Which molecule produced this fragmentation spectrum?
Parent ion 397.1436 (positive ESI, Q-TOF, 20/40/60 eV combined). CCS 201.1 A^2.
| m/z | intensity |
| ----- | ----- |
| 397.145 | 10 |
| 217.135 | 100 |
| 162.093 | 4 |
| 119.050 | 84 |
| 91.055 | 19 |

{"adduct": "[M+H]+", "formula": "C21H21ClN4O2", "smiles": "Cc1ccc(C(=O)N2CCN(Cc3nnc(-c4ccccc4Cl)o3)CC2)cc1", "name": "1-{[5-(2-chlorophenyl)-1,3,4-oxadiazol-2-yl]methyl}-4-(4-methylbenzoyl)piperazine"}
